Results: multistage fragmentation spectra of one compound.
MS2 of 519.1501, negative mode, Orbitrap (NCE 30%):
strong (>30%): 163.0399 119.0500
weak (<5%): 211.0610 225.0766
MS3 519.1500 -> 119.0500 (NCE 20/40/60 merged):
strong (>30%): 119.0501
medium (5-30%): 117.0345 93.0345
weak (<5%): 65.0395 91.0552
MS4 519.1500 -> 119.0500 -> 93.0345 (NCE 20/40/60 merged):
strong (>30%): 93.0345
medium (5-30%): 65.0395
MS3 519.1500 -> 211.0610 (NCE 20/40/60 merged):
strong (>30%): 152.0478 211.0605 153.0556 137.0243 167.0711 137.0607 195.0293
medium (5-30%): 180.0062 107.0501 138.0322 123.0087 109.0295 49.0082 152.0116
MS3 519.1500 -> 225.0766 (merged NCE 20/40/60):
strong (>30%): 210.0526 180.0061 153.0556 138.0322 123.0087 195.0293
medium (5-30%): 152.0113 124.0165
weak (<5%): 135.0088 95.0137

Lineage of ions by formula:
C25H27O12- -(C17H20O11)-> C8H7O- -(C2H2)-> C6H5O-
C25H27O12- -(C15H16O7)-> C10H11O5-
C25H27O12- -(C14H14O7)-> C11H13O5-
Question: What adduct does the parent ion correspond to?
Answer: [M-H]-
Question: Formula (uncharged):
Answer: C25H28O12
Question: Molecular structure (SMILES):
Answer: COc1cc(C(=O)OCC2OC(Oc3ccccc3C=CC(=O)O)C(O)C(O)C2O)cc(OC)c1OC
